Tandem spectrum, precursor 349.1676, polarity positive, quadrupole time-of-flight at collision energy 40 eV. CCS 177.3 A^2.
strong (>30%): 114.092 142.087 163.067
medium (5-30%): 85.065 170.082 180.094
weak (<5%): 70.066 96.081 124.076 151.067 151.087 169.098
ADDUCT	[M+H]+
FORMULA	C17H21FN4O3
NAME	N-[2-(5-fluoro-1H-1,3-benzodiazol-2-yl)ethyl]-2-(3-hydroxy-2-oxoazepan-1-yl)acetamide
SMILES	O=C(CN1CCCCC(O)C1=O)NCCc1nc2cc(F)ccc2[nH]1
